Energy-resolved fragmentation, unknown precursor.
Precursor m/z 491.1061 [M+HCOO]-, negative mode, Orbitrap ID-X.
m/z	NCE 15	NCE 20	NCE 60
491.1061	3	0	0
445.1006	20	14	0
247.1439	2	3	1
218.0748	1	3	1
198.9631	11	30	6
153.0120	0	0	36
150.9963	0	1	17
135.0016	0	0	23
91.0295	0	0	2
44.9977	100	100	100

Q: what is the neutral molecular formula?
C20H22N4O4S2
Assigned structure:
COc1cccc(CNC(=O)C2CCCN(S(=O)(=O)c3cccc4nsnc34)C2)c1
